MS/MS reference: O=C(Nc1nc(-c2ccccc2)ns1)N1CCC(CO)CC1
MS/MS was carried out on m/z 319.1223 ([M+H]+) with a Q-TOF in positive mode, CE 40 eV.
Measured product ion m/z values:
- productMz=69.070 | RelativeIntensity=4 | ion=C5H9+
- productMz=79.055 | RelativeIntensity=9 | ion=C6H7+
- productMz=81.071 | RelativeIntensity=30 | ion=C6H9+
- productMz=82.066 | RelativeIntensity=3 | ion=C5H8N+
- productMz=95.049 | RelativeIntensity=5 | ion=C6H7O+
- productMz=96.081 | RelativeIntensity=6 | ion=C6H10N+
- productMz=98.097 | RelativeIntensity=8 | ion=C6H12N+
- productMz=99.081 | RelativeIntensity=17 | ion=C6H11O+
- productMz=104.050 | RelativeIntensity=7 | ion=C7H6N+
- productMz=112.076 | RelativeIntensity=8 | ion=C6H10NO+
- productMz=116.108 | RelativeIntensity=14 | ion=C6H14NO+
- productMz=124.077 | RelativeIntensity=9 | ion=C7H10NO+
- productMz=136.022 | RelativeIntensity=41
- productMz=142.087 | RelativeIntensity=40 | ion=C7H12NO2+
- productMz=178.045 | RelativeIntensity=13 | ion=C8H8N3S+
- productMz=204.024 | RelativeIntensity=100 | ion=C9H6N3OS+
